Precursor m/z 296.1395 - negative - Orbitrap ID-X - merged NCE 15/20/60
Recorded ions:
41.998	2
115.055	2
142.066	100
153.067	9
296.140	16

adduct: [M-H]-
neutral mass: 297.1477
precursor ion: C17H18N3O2-
fragments: 153.067 C7H9N2O2-; 142.066 C10H8N-
formula: C17H19N3O2
rdbe: 10
groups: amide; urea; benzene ring; pyrrolidine
smiles: O=C(CNC(=O)Nc1ccc2ccccc2c1)N1CCCC1
